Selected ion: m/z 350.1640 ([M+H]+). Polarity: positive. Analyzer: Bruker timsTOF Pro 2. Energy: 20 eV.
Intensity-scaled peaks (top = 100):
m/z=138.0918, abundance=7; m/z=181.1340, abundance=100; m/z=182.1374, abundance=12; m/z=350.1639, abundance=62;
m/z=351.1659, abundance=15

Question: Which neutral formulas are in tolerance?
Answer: C10H26Cl2FN7O (+2.1 ppm), C18H24ClN3O2 (+2.9 ppm), C14H22F3N5S (+5.5 ppm), C21H20FN3O (-6.6 ppm); 52 CHNOPSFCl formulas within 10 ppm
Question: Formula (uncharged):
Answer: C18H24ClN3O2
Question: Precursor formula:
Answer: C18H25ClN3O2+
Question: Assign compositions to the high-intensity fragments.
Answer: 181.1340 C10H17N2O+; 138.0918 C8H12NO+
Question: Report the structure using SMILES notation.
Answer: O=C(CCN1CCC(NC(=O)C2CC2)CC1)Nc1ccc(Cl)cc1
